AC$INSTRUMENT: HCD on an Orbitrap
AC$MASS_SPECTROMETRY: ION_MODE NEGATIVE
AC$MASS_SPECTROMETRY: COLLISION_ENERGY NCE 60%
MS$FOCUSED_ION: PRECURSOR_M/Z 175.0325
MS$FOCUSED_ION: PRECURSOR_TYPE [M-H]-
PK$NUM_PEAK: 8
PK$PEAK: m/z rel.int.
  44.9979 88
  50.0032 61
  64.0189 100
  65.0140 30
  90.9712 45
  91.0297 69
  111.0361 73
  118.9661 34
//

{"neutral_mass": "176.0397", "formula": "C6H6F2N2O2", "fragments": "111.0361 C5H4FN2-; 91.0297 C5H3N2-; 64.0189 C4H2N-; 50.0032 C3N-; 44.9979 CHO2-", "smiles": "O=C(O)Cn1ccc(C(F)F)n1"}
